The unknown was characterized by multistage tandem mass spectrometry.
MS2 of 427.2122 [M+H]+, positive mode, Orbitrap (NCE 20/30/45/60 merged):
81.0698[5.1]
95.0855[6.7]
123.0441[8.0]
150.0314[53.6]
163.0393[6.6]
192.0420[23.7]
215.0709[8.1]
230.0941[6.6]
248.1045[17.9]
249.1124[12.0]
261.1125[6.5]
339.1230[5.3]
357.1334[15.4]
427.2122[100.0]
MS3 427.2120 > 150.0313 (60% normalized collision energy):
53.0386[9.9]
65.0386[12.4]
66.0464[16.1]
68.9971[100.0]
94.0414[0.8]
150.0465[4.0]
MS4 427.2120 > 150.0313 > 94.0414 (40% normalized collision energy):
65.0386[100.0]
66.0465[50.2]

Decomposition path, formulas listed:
C25H31O6+ -(C17H25O3)-> C8H6O3+ -(C2O2)-> C6H6O+
1. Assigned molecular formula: C25H30O6
2. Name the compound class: Phenylpropanoids and polyketides / Isocoumarins and derivatives
3. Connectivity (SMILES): c12cc(O)cc(Oc3c(O)cc(O)cc3CCCCC)c1c(=O)oc(CCCCC)c2
4. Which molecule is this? 8-(2,4-dihydroxy-6-pentylphenoxy)-6-hydroxy-3-pentyl-1H-isochromen-1-one
